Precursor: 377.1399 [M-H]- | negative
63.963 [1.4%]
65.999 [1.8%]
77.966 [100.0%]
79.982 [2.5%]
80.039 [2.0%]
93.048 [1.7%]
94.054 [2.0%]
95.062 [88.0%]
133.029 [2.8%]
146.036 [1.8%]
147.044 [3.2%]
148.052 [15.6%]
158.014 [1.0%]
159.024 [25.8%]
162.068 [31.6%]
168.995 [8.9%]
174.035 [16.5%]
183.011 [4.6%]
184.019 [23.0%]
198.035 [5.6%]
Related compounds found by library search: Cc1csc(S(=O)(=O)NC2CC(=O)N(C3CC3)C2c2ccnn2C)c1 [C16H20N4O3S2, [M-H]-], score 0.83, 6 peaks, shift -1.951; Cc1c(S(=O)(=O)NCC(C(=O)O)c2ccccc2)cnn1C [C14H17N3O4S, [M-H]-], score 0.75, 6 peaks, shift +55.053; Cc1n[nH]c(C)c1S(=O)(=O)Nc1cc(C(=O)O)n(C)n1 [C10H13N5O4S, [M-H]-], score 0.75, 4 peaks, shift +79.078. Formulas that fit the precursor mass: C16H22N6O3S (-0.6 ppm), C15H30Cl2F2N2S (-0.8 ppm), C17H27ClO7 (+7.0 ppm), C13H26N6O3S2 (-9.5 ppm); 117 CHNOPSFCl formulas within 10 ppm. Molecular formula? C16H22N6O3S. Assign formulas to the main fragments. 174.035 C5H8N3O2S-, 162.068 C8H8N3O-, 159.024 C5H7N2O2S-, 95.062 C5H7N2-, 77.966 NO2S-. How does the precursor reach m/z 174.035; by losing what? C11H13N3O. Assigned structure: Cc1c(S(=O)(=O)NC2CC(=O)N(C3CC3)C2c2ccnn2C)cnn1C. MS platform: Bruker timsTOF Pro 2. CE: 60 eV. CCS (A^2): 186.1.
